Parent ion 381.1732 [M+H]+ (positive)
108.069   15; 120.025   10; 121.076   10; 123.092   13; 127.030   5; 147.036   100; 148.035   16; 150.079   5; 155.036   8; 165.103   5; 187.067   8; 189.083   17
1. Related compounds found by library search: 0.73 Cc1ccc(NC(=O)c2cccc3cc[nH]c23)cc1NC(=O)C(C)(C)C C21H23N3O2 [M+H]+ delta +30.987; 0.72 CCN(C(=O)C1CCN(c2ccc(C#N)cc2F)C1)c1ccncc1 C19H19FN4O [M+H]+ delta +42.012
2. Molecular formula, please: C21H21FN4O2
3. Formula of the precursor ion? C21H22FN4O2+
4. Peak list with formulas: 189.083 C11H10FN2+; 187.067 C11H8FN2+; 147.036 C8H4FN2+; 121.076 C7H9N2+; 120.025 C7H3FN+
5. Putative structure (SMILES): CC(=O)Nc1ccc(N(C)C(=O)C2CCN(c3ccc(C#N)cc3F)C2)cc1
6. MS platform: Bruker timsTOF Pro 2
7. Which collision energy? 60 eV
8. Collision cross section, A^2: 201.0
